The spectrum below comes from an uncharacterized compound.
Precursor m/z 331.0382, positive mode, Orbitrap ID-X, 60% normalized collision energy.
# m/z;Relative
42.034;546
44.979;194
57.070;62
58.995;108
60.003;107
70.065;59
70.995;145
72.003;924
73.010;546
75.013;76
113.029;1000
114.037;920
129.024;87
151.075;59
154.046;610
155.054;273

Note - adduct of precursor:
[M+H]+
Empirical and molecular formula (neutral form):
C13H12F2N2O2S2
Canonical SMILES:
Cc1nc(C)c(S(=O)(=O)N2CCc3c(F)cc(F)cc32)s1
